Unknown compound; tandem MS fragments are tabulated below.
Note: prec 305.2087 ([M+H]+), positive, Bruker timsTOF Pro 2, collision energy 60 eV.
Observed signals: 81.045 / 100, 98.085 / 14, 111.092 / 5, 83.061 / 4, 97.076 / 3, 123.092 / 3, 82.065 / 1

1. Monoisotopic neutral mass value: 304.2012
2. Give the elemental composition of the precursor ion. C15H25N6O+
3. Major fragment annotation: 111.092 C6H11N2+, 98.085 C5H10N2+, 81.045 C4H5N2+
4. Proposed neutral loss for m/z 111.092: C9H14N4O
5. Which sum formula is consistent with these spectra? C15H24N6O
6. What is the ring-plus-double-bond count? 7
7. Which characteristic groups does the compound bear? tertiary amine, piperazine, pyrazole
8. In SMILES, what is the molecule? C1(c2nc(C)no2)CN(Cc2ccnn2C(C)C)CCN1C
